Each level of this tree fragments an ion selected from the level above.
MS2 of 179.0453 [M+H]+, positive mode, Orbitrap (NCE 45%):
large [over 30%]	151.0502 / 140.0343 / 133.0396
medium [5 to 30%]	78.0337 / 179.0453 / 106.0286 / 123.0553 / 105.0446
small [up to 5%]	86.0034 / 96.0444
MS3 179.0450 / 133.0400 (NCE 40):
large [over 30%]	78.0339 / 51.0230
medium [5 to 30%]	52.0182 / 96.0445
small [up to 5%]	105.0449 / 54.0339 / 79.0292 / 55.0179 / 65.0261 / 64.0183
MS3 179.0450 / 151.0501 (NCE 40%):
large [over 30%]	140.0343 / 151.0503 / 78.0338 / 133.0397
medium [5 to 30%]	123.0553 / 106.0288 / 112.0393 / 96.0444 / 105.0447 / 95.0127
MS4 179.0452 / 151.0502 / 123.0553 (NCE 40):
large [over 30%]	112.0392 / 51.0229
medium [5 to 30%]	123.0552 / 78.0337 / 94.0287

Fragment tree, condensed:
C8H7N2O3+, minus CH2O2 gives C7H5N2O+
C8H7N2O3+, minus CO gives C7H7N2O2+, minus CO gives C6H7N2O+
formula: C8H6N2O3
smiles: O=C(O)c1ccc2nc(O)cn2c1
